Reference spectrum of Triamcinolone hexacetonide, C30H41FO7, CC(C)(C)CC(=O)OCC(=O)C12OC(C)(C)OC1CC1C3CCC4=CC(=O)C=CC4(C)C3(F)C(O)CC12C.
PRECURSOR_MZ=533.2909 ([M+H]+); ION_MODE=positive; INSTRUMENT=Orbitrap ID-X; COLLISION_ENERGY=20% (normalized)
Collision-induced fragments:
over 30%: 57.0698 [C4H9+],71.0853 [C5H11+],99.0803 [C6H11O+] | 5 to 30%: 311.1667 [C17H24FO4+],321.1497 [C18H22FO4+],339.1602 [C18H24FO5+],357.1707 [C18H26FO6+],397.2036 [C21H30FO6+],415.2137 | up to 5%: 293.1531
